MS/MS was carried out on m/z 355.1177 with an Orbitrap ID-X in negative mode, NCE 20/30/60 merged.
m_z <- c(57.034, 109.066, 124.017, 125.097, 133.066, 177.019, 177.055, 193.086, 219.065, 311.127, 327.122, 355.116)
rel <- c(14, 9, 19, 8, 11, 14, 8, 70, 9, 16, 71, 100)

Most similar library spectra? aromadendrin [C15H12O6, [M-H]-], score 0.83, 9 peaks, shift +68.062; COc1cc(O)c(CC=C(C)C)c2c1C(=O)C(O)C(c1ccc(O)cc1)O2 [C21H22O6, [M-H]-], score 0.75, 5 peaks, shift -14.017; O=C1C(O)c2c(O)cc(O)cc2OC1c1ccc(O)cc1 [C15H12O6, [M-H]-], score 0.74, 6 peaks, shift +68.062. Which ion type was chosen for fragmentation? [M-H]-. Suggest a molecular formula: C20H20O6.
